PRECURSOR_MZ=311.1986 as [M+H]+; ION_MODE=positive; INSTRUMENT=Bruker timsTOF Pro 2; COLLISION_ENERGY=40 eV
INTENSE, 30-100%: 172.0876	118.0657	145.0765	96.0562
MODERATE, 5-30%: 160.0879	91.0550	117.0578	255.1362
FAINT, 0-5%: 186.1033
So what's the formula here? C17H22N6. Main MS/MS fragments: 255.1362 C13H15N6+; 172.0876 C10H10N3+; 160.0879 C9H10N3+; 118.0657 C8H8N+; 117.0578 C8H7N+; 96.0562 C4H6N3+; 91.0550 C7H7+. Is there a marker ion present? 91.0550 = benzyl/tropylium. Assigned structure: Cc1cc(CNc2ccnn2CC(C)C)ccc1-n1cncn1.
